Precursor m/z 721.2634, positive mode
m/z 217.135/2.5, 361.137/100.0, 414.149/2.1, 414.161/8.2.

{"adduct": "[2M+H]+", "formula": "C19H18F2N2O3", "smiles": "O=C(NC1CCN(C(=O)c2cc(F)c(O)c(F)c2)CC1)c1ccccc1", "instrument": "Bruker timsTOF Pro 2", "collision_energy": "20 eV", "ccs": "252.7"}
